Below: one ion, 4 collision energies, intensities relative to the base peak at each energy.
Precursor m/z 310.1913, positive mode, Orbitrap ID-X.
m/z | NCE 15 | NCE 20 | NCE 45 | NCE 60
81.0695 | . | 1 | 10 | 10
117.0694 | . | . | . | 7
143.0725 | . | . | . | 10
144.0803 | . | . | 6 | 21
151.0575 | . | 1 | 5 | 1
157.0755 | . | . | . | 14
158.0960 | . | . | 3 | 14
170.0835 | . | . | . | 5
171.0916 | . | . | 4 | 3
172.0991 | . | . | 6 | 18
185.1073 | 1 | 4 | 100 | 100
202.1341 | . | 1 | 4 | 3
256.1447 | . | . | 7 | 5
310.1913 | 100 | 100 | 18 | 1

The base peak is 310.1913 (C19H24N3O+) when the collision energy is low and 185.1073 (C12H13N2+) when it is high.
ADDUCT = [M+H]+
FRAGMENTS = 185.1073 C12H13N2+; 172.0991 C11H12N2+; 158.0960 C11H12N+; 157.0755 C10H9N2+; 144.0803 C10H10N+; 143.0725 C10H9N+; 81.0695 C6H9+
FORMULA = C19H23N3O
SMILES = Cn1nccc1-c1ccc(CCNC(=O)C2CC=CCC2)cc1
NAME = N-{2-[4-(1-methyl-1H-pyrazol-5-yl)phenyl]ethyl}cyclohex-3-ene-1-carboxamide
